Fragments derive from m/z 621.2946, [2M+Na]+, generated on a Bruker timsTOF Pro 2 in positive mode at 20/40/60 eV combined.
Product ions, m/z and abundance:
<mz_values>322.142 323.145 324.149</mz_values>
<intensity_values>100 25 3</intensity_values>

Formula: C18H21NO3
Fragments: 322.142 C18H21NNaO3+
